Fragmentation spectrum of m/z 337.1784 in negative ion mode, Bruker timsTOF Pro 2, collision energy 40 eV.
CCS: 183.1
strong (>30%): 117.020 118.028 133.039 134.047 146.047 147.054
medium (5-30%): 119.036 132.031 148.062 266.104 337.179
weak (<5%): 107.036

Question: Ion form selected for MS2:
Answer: [M-H]-
Question: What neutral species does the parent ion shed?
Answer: C4H9N (pyrrolidine) to 266.104
Question: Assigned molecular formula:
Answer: C18H22N6O
Question: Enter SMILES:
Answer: COc1ccccc1C(CNc1ncnc2nc[nH]c12)N1CCCC1
